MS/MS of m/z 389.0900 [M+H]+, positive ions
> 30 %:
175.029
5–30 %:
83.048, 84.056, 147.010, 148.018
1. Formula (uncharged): C15H15F3N4O3S
2. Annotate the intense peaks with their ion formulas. 148.018 C3H6N3O2S+; 84.056 C3H6N3+
3. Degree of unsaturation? 9
4. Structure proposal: Cn1nncc1S(=O)(=O)N1CC=C(c2cccc(OC(F)(F)F)c2)CC1
5. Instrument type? Bruker timsTOF Pro 2
6. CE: 40 eV
7. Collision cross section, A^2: 182.5
